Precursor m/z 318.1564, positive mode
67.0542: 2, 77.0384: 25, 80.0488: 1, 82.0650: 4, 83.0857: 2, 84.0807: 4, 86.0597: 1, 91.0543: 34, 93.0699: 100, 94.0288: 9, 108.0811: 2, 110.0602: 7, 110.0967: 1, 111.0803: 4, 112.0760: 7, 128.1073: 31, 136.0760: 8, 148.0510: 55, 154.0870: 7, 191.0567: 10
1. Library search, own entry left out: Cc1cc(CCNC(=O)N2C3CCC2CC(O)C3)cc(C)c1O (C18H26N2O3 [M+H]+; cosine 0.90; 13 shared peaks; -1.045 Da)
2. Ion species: [M+H]+
3. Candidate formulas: C15H19N5O3 (+1.1 ppm), C13H24N3O4P (-4.2 ppm), C13H16FN9 (-6.8 ppm); 31 CHNOPSFCl formulas within 10 ppm
4. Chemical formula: C15H19N5O3
5. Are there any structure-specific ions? 84.0807 = tetrahydropyridinium (piperidine type)
6. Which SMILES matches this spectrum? O=C(NCc1nc(-c2ccco2)n[nH]1)N1C2CCC1CC(O)C2
7. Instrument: Bruker timsTOF Pro 2
8. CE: 40 eV
9. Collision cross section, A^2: 176.3
